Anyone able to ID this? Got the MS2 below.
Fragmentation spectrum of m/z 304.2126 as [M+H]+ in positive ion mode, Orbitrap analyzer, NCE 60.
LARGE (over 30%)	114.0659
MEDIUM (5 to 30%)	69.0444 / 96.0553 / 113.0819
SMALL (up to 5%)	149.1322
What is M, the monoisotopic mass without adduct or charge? 303.2059
PRECURSOR_FORMULA: C16H26N5O+
Which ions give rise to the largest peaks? 149.1322 C11H17+; 113.0819 C4H9N4+; 96.0553 C4H6N3+; 69.0444 C3H5N2+
Annotate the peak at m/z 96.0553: C4H6N3+
From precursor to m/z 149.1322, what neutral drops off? C5H9N5O
Molecular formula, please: C16H25N5O
Q: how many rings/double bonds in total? 7
What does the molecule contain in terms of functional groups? urea
Which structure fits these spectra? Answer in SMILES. Cn1cnc(CNC(=O)NCC2C3CC4CC(C3)CC2C4)n1
